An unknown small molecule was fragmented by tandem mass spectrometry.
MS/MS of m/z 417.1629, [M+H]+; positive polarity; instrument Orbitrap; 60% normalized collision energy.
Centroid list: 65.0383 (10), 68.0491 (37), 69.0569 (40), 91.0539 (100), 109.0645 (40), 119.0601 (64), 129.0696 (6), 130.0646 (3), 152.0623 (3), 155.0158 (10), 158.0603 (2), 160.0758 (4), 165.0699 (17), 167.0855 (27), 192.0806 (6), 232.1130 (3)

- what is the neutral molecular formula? C25H24N2O2S
- Which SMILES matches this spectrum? C1CC(C(C#N)(c2ccccc2)c2ccccc2)CN1S(=O)(=O)c1ccc(C)cc1
